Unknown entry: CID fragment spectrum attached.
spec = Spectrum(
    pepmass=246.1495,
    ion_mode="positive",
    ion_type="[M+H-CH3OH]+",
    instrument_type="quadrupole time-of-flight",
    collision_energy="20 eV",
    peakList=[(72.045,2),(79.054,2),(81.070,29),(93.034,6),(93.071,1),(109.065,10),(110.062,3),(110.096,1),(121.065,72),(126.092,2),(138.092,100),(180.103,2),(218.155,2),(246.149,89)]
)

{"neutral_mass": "277.1678", "formula": "C16H23NO3", "groups": "ester; amide; methoxy", "smiles": "COC(=O)C1C2CCC(C2)C1NC(=O)C1CC=CCC1"}
